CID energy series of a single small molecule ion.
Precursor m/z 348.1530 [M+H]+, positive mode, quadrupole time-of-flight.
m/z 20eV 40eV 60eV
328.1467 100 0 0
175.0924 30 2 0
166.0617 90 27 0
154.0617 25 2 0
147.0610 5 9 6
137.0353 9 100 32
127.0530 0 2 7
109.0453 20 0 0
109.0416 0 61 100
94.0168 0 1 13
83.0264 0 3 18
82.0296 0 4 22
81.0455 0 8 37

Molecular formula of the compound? C18H19F2N3O2
Structure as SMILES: O=C(c1ccc(OC)nn1)N1CCC(C(F)c2ccccc2F)CC1
